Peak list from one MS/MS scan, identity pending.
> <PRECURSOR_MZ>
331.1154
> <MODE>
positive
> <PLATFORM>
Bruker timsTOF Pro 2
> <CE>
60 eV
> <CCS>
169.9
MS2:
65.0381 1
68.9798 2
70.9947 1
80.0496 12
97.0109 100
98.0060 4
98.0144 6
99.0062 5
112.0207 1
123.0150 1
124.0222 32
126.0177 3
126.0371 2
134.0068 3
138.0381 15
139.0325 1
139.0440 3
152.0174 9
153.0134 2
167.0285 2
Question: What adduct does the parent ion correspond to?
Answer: [M+H]+
Question: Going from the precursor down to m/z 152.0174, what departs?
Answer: C7H17NO2S
Question: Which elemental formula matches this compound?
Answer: C14H22N2O3S2
Question: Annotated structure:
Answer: CC(C)(C)N(CCS(C)(=O)=O)C(=O)c1scnc1C1CC1
